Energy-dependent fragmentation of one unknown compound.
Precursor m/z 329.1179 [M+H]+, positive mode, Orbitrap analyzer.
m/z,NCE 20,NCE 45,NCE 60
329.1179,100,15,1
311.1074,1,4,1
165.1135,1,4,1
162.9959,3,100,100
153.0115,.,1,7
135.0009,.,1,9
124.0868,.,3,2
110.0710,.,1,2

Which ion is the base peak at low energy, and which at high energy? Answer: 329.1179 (C15H17N6OS+) and 162.9959 (C7H3N2OS+), respectively.
{"fragments": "162.9959 C7H3N2OS+", "formula": "C15H16N6OS", "smiles": "Cn1ccnc1N1CCN(C(=O)c2ccc3nsnc3c2)CC1"}
